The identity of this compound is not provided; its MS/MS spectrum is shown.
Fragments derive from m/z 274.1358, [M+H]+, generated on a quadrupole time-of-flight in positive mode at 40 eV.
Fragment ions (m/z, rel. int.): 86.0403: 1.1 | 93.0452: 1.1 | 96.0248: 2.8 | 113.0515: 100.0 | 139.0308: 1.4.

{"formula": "C15H16FN3O", "smiles": "O=C(NCCCc1ccccc1)Nc1ccncc1F", "name": "3-(3-fluoropyridin-4-yl)-1-(3-phenylpropyl)urea"}
